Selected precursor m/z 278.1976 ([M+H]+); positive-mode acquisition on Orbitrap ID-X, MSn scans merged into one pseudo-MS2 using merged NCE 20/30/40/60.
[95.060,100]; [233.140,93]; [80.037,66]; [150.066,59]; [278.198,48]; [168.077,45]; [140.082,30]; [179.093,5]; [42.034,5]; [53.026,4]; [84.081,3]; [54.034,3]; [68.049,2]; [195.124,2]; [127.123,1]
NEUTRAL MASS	277.1903
CANDIDATE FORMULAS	C14H23N5O (+0.2 ppm), C14H31NS2 (+1.9 ppm), C11H24FN5O2 (-3.9 ppm)
FORMULA	C14H23N5O
SMILES	CN(C)c1cnc(C(=O)N2CCCC(N(C)C)C2)cn1
